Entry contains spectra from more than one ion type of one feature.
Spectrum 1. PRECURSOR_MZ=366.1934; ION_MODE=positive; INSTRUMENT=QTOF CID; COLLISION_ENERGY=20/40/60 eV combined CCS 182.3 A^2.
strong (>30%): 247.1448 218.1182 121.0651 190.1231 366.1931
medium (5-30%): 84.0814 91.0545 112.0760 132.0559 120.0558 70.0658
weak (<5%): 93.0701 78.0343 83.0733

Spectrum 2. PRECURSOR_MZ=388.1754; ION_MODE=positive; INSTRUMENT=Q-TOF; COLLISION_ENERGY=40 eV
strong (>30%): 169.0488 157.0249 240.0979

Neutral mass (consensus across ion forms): 365.1861 from 366.1934 as [M+H]+, 365.1862 from 388.1754 as [M+Na]+
- Provide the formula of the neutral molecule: C20H23N5O2
- Which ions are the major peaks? from the [M+Na]+ precursor, 240.0979 C13H15NNaO2+; 169.0488 C7H6N4Na+; 157.0249 C8H6NaO2+
- Structure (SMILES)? O=C(COc1ccccc1CNCc1nnc2ccccn12)N1CCCC1
